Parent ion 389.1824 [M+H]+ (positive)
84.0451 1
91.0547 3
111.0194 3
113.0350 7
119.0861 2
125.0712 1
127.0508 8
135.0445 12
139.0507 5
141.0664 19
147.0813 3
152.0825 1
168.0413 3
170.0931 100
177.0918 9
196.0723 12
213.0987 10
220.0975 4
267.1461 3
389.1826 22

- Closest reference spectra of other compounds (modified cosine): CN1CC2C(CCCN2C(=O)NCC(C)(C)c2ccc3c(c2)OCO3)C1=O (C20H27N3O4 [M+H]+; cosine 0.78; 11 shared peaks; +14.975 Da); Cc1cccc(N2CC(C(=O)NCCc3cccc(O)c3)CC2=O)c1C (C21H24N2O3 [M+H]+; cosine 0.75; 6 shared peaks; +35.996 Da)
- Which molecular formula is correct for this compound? C19H24N4O5
- What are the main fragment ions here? 213.0987 C8H13N4O3+; 196.0723 C8H10N3O3+; 177.0918 C11H13O2+; 170.0931 C7H12N3O2+; 141.0664 C6H9N2O2+
- Structure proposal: CN1C(=O)NC2(CCN(C(=O)NCC(C)(C)c3ccc4c(c3)OCO4)C2)C1=O
- State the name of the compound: N-[2-(1,3-dioxaindan-5-yl)-2-methylpropyl]-3-methyl-2,4-dioxo-1,3,7-triazaspiro[4.4]nonane-7-carboxamide
- Which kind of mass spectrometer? Bruker timsTOF Pro 2
- CE: stepped 20/40/60 eV
- Collision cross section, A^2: 189.3
